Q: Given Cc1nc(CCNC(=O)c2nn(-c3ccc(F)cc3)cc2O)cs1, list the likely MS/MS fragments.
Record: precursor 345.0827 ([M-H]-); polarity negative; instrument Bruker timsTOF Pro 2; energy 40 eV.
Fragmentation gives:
95.0307	100	C6H4F-
148.0433	3
149.0509	13
149.0547	12
175.0502	6
Collision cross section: 187.1
